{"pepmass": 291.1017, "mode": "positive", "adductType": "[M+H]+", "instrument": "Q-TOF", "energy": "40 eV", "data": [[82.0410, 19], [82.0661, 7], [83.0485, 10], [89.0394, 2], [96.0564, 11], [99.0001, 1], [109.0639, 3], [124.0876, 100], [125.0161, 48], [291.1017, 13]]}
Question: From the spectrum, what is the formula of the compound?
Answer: C14H15ClN4O
Question: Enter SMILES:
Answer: O=C(NCc1ccc(Cl)cc1)c1nnc2n1CCCC2
